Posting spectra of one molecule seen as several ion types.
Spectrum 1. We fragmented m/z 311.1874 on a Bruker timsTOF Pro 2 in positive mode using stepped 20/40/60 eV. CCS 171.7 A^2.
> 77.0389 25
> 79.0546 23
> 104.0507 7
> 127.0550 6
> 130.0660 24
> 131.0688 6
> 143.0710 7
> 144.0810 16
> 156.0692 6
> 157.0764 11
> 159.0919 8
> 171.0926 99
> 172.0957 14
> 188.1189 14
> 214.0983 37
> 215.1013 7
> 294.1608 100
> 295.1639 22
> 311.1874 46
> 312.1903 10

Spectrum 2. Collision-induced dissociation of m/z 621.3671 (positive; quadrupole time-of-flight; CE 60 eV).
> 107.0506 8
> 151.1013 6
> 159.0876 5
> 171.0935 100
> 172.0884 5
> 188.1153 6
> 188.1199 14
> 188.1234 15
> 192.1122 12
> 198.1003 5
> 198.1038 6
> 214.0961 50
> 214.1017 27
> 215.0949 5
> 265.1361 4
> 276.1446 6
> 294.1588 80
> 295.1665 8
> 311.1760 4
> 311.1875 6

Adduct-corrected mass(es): 310.1801 from 311.1874 as [M+H]+; 310.1799 from 621.3671 as [2M+H]+.
Best-fit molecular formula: C18H22N4O. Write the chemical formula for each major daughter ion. from the [2M+H]+ precursor, 198.1038 C12H12N3+; 188.1199 C11H14N3+; 171.0935 C11H11N2+; 151.1013 C9H13NO+; 107.0506 C7H7O+. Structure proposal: NC1CC(C(=O)NCCc2ccnn2-c2ccccc2)C2CC12.
